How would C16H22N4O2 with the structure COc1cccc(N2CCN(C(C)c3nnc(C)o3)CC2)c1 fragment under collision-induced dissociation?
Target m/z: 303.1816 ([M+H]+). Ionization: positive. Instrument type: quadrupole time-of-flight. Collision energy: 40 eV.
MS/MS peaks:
mass/charge | 162.092 | 190.111 | 84.081 | 219.150 | 134.061 | 204.126 | 150.092 | 176.107
Int. | 100 | 87 | 81 | 73 | 36 | 16 | 11 | 8
label | C10H12NO+ | C11H14N2O+ | C5H10N+ | C13H19N2O+ | C8H8NO+ | C12H16N2O+ | C9H12NO+ | C11H14NO+
